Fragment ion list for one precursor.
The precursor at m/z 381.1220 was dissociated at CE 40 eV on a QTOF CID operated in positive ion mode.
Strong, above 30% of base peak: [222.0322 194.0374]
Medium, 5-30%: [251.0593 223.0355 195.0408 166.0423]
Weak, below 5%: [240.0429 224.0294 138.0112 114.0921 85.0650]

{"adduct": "[M+H]+", "formula": "C18H21ClN2O5", "smiles": "O=C(O)CN(C(=O)C1CCN(c2ccc(Cl)cc2)C1=O)C1CCOCC1"}
